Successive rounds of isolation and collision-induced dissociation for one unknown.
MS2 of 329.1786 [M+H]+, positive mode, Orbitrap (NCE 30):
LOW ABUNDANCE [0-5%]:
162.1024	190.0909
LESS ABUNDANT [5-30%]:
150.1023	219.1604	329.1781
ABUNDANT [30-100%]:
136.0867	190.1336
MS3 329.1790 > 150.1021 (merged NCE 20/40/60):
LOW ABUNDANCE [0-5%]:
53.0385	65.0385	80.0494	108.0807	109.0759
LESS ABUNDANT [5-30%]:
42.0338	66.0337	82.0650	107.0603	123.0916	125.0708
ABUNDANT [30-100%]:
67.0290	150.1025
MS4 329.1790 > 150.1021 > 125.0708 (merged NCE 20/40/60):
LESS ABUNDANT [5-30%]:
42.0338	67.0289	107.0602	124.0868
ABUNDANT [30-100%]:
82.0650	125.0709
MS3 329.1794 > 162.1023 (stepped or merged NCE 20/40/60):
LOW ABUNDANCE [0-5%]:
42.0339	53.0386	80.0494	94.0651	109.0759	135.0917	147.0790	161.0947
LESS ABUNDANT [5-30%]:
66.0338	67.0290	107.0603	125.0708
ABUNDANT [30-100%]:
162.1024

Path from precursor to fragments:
C18H25N4S+ -(C10H13NS)-> C8H12N3+
C18H25N4S+ -(C9H13NS)-> C9H12N3+
FORMULA: C18H24N4S
SMILES: Cc1cc(C)nc(N2CCC(N3CCc4sccc4C3)CC2)n1
